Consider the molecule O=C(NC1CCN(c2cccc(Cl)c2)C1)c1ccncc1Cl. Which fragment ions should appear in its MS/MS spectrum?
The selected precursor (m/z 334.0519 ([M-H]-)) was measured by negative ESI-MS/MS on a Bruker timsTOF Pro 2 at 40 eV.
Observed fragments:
[
111.996 | 100 "C5H3ClN-"
112.993 | 6
126.011 | 15 "C6H5ClN-"
]
CCS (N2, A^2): 180.6
